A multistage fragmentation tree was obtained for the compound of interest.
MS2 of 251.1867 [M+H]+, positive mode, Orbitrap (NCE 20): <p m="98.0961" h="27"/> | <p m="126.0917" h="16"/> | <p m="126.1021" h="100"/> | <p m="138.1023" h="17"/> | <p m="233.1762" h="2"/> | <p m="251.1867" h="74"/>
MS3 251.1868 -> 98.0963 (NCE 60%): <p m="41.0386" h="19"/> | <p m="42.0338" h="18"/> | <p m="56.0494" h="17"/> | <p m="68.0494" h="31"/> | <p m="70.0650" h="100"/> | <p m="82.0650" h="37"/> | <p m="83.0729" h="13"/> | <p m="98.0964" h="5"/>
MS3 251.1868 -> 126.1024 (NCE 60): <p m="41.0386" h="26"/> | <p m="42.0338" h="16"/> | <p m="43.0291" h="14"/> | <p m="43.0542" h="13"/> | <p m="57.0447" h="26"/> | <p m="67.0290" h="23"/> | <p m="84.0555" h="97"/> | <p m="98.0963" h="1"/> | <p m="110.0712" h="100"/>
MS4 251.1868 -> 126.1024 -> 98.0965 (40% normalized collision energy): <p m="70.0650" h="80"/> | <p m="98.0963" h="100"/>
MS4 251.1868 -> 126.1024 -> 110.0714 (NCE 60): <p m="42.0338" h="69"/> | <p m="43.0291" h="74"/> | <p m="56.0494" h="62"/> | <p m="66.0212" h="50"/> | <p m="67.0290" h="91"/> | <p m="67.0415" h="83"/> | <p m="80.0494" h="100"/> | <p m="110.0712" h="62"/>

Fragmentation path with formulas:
C13H23N4O+ -(C7H11N3O)-> C6H12N+
C13H23N4O+ -(C7H11NO)-> C6H12N3+ -(N2)-> C6H12N+
C13H23N4O+ -(C7H11NO)-> C6H12N3+ -(CH4)-> C5H8N3+
{"formula": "C13H22N4O", "smiles": "CC(C)c1cc(NC(=O)C2(C)CCCNC2)n[nH]1"}
